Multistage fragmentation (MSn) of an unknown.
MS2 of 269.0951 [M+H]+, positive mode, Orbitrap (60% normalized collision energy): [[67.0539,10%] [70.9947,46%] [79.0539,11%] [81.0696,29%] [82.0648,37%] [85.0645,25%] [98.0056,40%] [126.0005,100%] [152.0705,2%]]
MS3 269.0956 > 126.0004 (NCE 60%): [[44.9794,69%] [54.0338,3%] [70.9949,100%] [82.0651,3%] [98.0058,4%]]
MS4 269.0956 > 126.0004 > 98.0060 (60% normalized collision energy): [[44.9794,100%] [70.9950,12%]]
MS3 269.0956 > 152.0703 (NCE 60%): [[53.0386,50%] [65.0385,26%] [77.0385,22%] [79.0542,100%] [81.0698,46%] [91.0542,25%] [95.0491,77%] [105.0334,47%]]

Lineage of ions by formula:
C12H17N2O3S+ -(C7H13NO2)-> C5H4NOS+ -(CO)-> C4H4NS+
C12H17N2O3S+ -(C4H7NOS)-> C8H10NO2+
Question: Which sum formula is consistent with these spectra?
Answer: C12H16N2O3S
Question: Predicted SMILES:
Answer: Cc1ncsc1C(=O)N1CCC(CC(=O)O)CC1
